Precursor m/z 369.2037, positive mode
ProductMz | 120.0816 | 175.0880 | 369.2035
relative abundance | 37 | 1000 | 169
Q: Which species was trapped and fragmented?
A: [M+H]+
Q: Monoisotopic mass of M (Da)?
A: 368.1961
Q: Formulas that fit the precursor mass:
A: C19H24N6O2 (+0.9 ppm), C16H28ClF3N4 (+2.6 ppm), C18H37ClOS2 (-2.7 ppm); 55 CHNOPSFCl formulas within 10 ppm
Q: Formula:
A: C19H24N6O2
Q: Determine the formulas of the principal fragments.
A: 175.0880 C10H11N2O+, 120.0816 C8H10N+
Q: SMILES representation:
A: NC(=O)c1cc(C2CCCN(C(=O)c3ccc(N4CCCC4)nc3)C2)n[nH]1
Q: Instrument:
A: Bruker timsTOF Pro 2
Q: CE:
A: stepped 20/40/60 eV
Q: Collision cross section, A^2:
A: 185.6
